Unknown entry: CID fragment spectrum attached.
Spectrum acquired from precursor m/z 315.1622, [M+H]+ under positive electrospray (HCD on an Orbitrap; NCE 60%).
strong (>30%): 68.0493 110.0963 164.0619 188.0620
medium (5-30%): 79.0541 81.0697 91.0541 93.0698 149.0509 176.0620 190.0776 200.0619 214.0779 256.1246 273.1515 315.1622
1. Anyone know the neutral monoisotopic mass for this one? 314.1543
2. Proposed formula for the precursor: C17H20FN4O+
3. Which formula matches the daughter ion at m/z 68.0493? C4H6N+
4. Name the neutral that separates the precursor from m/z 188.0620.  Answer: C7H13NO
5. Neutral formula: C17H19FN4O
6. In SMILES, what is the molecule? CC(=O)N1CC2CC(C)N(c3ncnc4cc(F)ccc34)C2C1
7. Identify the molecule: 1-[1-(7-fluoroquinazolin-4-yl)-2-methyl-octahydropyrrolo[2,3-c]pyrrol-5-yl]ethan-1-one
